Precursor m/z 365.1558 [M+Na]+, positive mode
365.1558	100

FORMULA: C16H21F3N4O
INSTRUMENT: Orbitrap ID-X
COLLISION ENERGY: NCE 20/45/60 merged
